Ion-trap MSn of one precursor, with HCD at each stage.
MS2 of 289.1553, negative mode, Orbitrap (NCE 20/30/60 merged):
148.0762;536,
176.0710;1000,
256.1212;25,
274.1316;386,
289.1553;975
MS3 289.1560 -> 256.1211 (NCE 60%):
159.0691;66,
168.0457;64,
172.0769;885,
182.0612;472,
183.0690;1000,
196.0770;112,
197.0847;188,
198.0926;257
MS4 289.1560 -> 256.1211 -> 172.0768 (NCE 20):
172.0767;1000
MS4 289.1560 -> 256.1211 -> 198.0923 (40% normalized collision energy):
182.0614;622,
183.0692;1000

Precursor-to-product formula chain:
C16H21N2O3- -(CH5O)-> C15H16N2O2- -(C4H6NO)-> C11H10NO-
C16H21N2O3- -(CH5O)-> C15H16N2O2- -(C2H4NO)-> C13H12NO-
1. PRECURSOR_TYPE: [M-H]-
2. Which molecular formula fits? C16H22N2O3
3. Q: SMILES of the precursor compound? COc1cc(C)c(NC(=O)C2CCCC(=O)N2)c(C)c1C
